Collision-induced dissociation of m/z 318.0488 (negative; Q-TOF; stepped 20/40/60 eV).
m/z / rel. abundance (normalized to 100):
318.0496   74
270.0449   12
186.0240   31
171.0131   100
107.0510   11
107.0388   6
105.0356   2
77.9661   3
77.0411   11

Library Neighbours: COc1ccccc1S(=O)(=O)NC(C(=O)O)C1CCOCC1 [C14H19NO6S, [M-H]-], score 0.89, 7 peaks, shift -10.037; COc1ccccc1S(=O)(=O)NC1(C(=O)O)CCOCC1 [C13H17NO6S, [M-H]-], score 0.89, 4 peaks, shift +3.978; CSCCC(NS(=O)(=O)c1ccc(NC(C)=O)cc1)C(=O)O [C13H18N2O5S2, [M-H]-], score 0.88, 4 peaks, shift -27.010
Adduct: [M-H]-
Neutral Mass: 319.0548
Formula: C12H17NO5S2
Precursor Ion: C12H16NO5S2-
Neutral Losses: CH4S (methanethiol) to 270.0449
Smiles: COc1ccccc1S(=O)(=O)NC(CCSC)C(=O)O
